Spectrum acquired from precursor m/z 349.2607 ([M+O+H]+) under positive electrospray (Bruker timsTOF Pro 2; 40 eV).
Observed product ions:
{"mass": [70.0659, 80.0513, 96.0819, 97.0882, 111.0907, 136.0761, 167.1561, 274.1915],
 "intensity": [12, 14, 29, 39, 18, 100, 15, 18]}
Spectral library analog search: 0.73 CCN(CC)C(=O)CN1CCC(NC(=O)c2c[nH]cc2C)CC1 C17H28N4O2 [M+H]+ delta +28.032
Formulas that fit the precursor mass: C16H33FN4O2 (-0.7 ppm), C17H37N2O2P (-2.3 ppm), C19H32N4O (+2.7 ppm), C16H36N4OS (-7.4 ppm); 8 CHNOPSFCl formulas within 10 ppm
Composition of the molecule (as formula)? C19H32N4O
Resolved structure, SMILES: CC(C)c1[nH]ccc1C(=O)N1CCN(C2CCN(C)CC2)C(C)C1
Name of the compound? 2-methyl-1-(1-methylpiperidin-4-yl)-4-[2-(propan-2-yl)-1H-pyrrole-3-carbonyl]piperazine
